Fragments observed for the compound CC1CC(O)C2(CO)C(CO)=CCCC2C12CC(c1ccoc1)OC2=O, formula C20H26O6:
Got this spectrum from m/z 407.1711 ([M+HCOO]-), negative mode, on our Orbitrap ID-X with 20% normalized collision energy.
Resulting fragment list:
Product m/z  rel_int
44.998  1.00
129.055  0.07
